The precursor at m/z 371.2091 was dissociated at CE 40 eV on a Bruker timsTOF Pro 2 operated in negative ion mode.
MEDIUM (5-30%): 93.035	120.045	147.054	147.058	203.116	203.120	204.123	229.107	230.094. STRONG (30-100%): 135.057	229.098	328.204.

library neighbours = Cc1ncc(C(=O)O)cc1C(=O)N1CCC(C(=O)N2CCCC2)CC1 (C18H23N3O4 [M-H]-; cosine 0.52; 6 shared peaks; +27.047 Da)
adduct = [M-H]-
neutral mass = 372.2161
formula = C20H28N4O3
fragments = 328.204 C19H26N3O2-; 230.094 C12H12N3O2-; 229.098 C13H13N2O2-; 203.120 C12H15N2O-; 147.058 C8H7N2O-; 135.057 C7H7N2O-; 120.045 C7H6NO-; 93.035 C6H5O-
groups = amide; urea; benzene ring; piperidine
smiles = CC1CCCN(C(=O)C2CCN(C(=O)c3cccc(NC(N)=O)c3)CC2)C1
name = {3-[4-(3-methylpiperidine-1-carbonyl)piperidine-1-carbonyl]phenyl}urea
